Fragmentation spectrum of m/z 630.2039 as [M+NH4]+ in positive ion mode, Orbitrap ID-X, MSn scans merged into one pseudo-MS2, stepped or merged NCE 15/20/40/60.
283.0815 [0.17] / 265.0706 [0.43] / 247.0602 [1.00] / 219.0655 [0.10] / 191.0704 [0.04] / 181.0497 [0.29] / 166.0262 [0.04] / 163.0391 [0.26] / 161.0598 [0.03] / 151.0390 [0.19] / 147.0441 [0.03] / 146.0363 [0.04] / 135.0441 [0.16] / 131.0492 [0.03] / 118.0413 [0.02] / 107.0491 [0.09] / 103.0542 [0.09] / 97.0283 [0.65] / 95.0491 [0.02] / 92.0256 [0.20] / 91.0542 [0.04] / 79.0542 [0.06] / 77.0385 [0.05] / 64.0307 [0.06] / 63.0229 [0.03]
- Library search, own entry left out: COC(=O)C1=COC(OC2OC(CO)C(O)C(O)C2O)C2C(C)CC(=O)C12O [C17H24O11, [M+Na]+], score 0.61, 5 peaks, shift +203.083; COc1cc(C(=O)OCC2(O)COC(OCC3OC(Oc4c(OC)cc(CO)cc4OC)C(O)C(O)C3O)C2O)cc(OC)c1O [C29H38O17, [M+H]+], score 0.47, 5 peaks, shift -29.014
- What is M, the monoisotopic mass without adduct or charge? 612.1690
- Formula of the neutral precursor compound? C27H32O16
- Interpreted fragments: 265.0706 C13H13O6+, 247.0602 C13H11O5+, 181.0497 C9H9O4+, 163.0391 C9H7O3+, 97.0283 C5H5O2+
- Which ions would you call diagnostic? 135.0441 = methylenedioxybenzyl or methoxybenzoyl
- In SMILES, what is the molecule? OCC1OC(Oc2ccc(C(=O)O)cc2OC)C(OC2OCC(O)(COC(=O)c3ccc(O)c(OC)c3)C2O)C(O)C1O
